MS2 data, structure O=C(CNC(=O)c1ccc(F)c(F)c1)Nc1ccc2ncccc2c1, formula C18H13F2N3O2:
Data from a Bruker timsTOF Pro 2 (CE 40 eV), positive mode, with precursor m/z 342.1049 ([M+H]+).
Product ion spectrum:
# m/z,norm. int.,assignment
113.0201,2,C6H3F2+
117.0576,2,
128.0505,3,
129.0565,5,C9H7N+
141.0150,34,C7H3F2O+
144.0683,6,C9H8N2+
145.0765,100,C9H9N2+
146.0604,15,
155.0611,3,
157.0764,53,C10H9N2+
171.0557,33,C10H7N2O+
185.0715,4,
285.0835,39,
296.0996,8,C17H12F2N3+
324.0948,3,C18H12F2N3O+
342.1062,9,C18H14F2N3O2+
Collision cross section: 185.8
